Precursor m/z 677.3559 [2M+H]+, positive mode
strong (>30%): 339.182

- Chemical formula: C19H22N4O2
- Which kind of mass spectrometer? Bruker timsTOF Pro 2
- Which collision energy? 20 eV
- CCS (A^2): 246.8
